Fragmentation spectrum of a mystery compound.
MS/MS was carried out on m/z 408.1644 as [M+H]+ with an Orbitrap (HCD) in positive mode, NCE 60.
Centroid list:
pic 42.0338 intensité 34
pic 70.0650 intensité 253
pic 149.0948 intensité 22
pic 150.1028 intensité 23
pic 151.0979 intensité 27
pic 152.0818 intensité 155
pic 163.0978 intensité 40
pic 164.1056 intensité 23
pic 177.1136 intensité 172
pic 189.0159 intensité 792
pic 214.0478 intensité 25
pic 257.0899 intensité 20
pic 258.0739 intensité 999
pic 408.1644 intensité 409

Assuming [M+H]+, what neutral mass results? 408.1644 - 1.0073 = 407.1571 Da.
Elemental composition C19H20F3N5O2 (+0.5 ppm, RDBE 11), picked from 65 formulas within 5 ppm.
Product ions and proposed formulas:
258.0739 C12H11F3NO2+, loss of C7H10N4
189.0159 C8H4F3O2+, loss of C11H17N5
177.1136 C9H13N4+, loss of C10H8F3NO2
163.0978 C8H11N4+, loss of C11H10F3NO2
70.0650 C4H8N+, loss of C15H13F3N4O2
42.0338 C2H4N+, loss of C17H17F3N4O2
Rough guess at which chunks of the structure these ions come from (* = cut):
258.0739 *CCN(CC*)C(=O)c1cccc(OC(F)(F)F)c1
189.0159 *C(=O)c1cccc(OC(F)(F)F)c1
Compound: 1-{3-METHYL-2H,3H-IMIDAZO[1,2-C]PYRIMIDIN-7-YL}-4-[3-(TRIFLUOROMETHOXY)BENZOYL]PIPERAZINE. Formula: C19H20F3N5O2. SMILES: c1ccc(C(=O)N2CCN(C3=CC4=NCC(C)N4C=N3)CC2)cc1OC(F)(F)F.
